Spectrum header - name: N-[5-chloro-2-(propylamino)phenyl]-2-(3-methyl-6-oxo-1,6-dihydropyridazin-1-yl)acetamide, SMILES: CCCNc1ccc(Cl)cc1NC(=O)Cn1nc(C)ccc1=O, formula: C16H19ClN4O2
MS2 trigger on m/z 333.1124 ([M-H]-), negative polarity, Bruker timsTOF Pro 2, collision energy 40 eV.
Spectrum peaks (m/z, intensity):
mz	Abund	Annotation
95.0376	100
96.0458	25
123.0565	16	C6H7N2O-
151.0072	4	C7H4ClN2-
165.9946	29	C7H3ClN2O-
167.0025	43	C7H4ClN2O-
179.0362	5
183.0698	4	C9H12ClN2-
209.0493	57	C10H10ClN2O-
